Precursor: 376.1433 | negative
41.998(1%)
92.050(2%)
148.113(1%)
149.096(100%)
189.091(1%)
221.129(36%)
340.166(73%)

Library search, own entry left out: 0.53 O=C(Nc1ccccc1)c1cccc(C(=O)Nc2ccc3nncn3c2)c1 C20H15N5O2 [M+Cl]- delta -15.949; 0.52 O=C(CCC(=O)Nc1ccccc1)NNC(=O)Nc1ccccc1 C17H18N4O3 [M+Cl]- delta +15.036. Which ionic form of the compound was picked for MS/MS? [M+Cl]-. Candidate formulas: C19H23N3O3 (-0.1 ppm), C14H26F3N3OS (-2.8 ppm), C16H30ClF2NS (-4.9 ppm); 20 CHNOPSFCl formulas within 5 ppm. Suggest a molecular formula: C19H23N3O3. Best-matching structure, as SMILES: Cc1ccc(C(C)C)c(OCC(=O)NNC(=O)Nc2ccccc2)c1. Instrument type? Orbitrap ID-X. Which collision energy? merged NCE 15/20/60.
